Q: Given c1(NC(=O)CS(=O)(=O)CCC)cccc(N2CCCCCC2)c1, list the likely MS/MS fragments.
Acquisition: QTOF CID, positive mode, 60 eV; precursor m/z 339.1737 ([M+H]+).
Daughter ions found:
93.0576	23
119.0644	18
120.0728	36
121.0769	39
130.0657	24
132.0726	23
133.0530	25
133.0775	38
147.0920	47
161.0716	100
175.0871	96
189.1032	23
